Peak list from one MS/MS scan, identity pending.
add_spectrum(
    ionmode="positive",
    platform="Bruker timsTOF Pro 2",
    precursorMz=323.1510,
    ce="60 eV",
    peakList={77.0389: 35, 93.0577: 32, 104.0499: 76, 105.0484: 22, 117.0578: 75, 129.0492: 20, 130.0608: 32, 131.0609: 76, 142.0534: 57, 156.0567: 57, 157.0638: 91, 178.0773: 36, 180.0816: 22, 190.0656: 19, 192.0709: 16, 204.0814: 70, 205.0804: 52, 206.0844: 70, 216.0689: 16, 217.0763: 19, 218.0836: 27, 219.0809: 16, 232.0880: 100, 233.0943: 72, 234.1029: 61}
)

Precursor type [M+H]+; M(neutral) = 323.1510 - 1.0073 = 322.1437 Da.
39 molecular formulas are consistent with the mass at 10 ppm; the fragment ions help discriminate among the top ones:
C18H18N4O2 +2.3 ppm, 91%
C11H15FN10O +7.1 ppm, 92%
C13H16F2N8 -8.9 ppm, 88%
C18H18N4O2 or C11H15FN10O? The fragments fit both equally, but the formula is C18H18N4O2 (+2.3 ppm, RDBE 12).
The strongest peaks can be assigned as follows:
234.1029 C15H12N3+, loss of C3H7NO2
232.0880 C15H10N3+, loss of C3H9NO2
156.0567 C9H6N3+, loss of C9H13NO2
142.0534 C9H6N2+, loss of C9H13N2O2
77.0389 C6H5+, loss of C12H14N4O2; phenyl
Annotated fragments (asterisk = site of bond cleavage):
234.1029 *Cc1cn(-c2ccccc2)nc1-c1ccncc1
232.0880 *Cc1cn(-c2ccccc2)nc1-c1ccncc1
156.0567 *Cc1cn(*)nc1-c1ccncc1
142.0534 *c1cn(-c2ccccc2)nc1*
Structure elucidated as c1cnccc1-c1nn(-c2ccccc2)cc1CNC(=O)COC; its formula is C18H18N4O2.
